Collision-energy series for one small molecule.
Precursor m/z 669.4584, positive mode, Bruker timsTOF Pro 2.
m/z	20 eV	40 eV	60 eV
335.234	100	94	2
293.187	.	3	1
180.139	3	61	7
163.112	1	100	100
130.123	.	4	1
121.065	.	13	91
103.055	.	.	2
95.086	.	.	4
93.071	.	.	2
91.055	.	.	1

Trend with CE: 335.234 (C19H31N2O3+) dominant early, 163.112 (C11H15O+) dominant late.
adduct	[2M+H]+
formula	C19H30N2O3
smiles	CC(C)Oc1ccc(CCNC(=O)NC2CCC(CO)CC2)cc1
